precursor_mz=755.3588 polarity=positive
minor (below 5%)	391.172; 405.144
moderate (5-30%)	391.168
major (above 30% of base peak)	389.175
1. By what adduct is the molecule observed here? [2M+Na]+
2. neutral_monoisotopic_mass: 366.1838
3. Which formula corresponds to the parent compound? C16H26N6O2S
4. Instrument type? Bruker timsTOF Pro 2
5. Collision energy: 20 eV
6. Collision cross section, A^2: 278.9
